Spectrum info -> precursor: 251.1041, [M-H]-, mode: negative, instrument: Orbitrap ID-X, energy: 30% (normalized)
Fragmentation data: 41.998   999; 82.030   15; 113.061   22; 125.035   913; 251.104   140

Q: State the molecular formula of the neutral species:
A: C12H16N2O4
Q: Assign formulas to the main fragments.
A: 125.035 C5H5N2O2-; 41.998 CNO-
Q: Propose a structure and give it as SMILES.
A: Cc1ncoc1C(=O)NCC(CC1CC1)C(=O)O
